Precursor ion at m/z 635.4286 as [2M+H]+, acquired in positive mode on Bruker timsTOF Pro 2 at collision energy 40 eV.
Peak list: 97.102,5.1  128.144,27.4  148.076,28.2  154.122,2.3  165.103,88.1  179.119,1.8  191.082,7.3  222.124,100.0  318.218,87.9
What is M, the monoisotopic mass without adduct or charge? 317.2103. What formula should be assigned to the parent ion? C36H55N6O4+. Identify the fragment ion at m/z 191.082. C10H11N2O2+. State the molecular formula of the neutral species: C18H27N3O2. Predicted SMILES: CC(=O)Nc1cccc(CNC(=O)N(C)C2CCCCCC2)c1.
